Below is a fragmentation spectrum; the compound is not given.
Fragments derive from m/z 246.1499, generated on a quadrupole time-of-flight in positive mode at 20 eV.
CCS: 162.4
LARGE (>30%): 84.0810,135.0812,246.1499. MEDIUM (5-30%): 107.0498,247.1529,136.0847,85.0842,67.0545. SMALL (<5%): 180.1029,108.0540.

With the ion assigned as [M+H-H2O]+, the free molecule has mass 246.1499 + 17.0033 = 263.1532.
There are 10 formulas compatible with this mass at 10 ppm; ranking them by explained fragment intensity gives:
C15H21NO3 +4.0 ppm, 88%
C9H22N5O2P +7.9 ppm, 85%
C8H18FN7O2 +9.8 ppm, 85%
Consensus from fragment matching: C15H21NO3 (+4.0 ppm error, RDBE 6).
Fragment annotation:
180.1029 C10H14NO2+, loss of C5H6
135.0812 C9H11O+, loss of C6H9NO
107.0498 C7H7O+, loss of C8H13NO; hydroxybenzyl
84.0810 C5H10N+, loss of C10H10O2
67.0545 C5H7+, loss of C10H13NO2
Bond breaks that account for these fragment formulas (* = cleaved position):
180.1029 *NC(=O)Cc1ccc(OCC)cc1
135.0812 *Cc1ccc(OCC)cc1
84.0810 *NCC1(*)CCC1
67.0545 *CC1(*)CCC1
Confirmed: CCOc1ccc(CC(=O)NCC2(O)CCC2)cc1 (C15H21NO3).
